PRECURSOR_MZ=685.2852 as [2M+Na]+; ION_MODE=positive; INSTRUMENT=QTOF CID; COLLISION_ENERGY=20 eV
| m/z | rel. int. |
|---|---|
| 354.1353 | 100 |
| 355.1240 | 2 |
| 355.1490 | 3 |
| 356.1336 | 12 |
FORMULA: C16H21N5OS
